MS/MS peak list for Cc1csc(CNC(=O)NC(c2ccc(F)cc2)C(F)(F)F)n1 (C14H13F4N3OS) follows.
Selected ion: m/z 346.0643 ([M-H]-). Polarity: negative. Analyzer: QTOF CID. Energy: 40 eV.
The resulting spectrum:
mz = 207.039 | ab = 6
mz = 198.018 | ab = 46
mz = 194.030 | ab = 15
mz = 178.010 | ab = 3
mz = 174.023 | ab = 35
mz = 172.038 | ab = 3
mz = 153.012 | ab = 10
mz = 152.032 | ab = 75
mz = 150.016 | ab = 3
mz = 135.025 | ab = 3
mz = 132.025 | ab = 11
mz = 120.025 | ab = 95
mz = 100.019 | ab = 19
mz = 98.007 | ab = 100
mz = 95.030 | ab = 3
mz = 76.001 | ab = 6
CCS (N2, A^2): 187.3
